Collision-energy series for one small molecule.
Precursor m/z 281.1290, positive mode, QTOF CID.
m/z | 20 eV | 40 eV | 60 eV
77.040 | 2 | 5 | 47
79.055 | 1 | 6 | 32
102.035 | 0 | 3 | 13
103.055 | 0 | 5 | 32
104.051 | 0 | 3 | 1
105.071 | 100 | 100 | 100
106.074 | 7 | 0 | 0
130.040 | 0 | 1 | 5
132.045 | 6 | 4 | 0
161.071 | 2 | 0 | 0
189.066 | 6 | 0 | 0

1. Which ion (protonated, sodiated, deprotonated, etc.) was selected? [M+H]+
2. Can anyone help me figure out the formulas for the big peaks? 105.071 C8H9+; 103.055 C8H7+; 102.035 C7H4N+; 79.055 C6H7+; 77.040 C6H5+
3. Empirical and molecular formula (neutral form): C17H16N2O2
4. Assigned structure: Cc1ccccc1CNC(=O)COc1ccc(C#N)cc1
5. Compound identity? 2-(4-cyanophenoxy)-N-[(2-methylphenyl)methyl]acetamide
